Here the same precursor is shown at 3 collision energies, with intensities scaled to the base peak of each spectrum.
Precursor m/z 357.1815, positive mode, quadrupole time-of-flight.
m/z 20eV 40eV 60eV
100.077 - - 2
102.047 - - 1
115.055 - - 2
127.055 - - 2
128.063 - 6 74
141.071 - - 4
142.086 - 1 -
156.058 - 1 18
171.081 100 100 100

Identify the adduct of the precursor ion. [M+H]+. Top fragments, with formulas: 171.081 C12H11O+, 156.058 C11H8O+, 128.063 C10H8+. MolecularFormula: C20H24N2O4. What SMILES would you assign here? COc1ccc2cc(CNC(=O)C3(O)CCCN(C(C)=O)C3)ccc2c1.
